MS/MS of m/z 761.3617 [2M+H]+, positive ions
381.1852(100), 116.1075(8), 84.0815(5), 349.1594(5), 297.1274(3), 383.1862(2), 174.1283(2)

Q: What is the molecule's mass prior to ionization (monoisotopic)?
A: 380.1770
Q: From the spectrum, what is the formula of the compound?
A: C19H28N2O4S
Q: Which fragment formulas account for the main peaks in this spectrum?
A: 116.1075 C6H14NO+; 84.0815 C5H10N+
Q: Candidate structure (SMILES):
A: COC1CC(N(C)C(=O)Cc2ccc(S(=O)(=O)N3CCCCC3)cc2)C1
Q: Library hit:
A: N-methyl-2-[4-(piperidine-1-sulfonyl)phenyl]-N-[(1s,3s)-3-methoxycyclobutyl]acetamide
Q: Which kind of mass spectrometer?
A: Bruker timsTOF Pro 2
Q: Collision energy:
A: stepped 20/40/60 eV
Q: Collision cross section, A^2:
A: 283.0
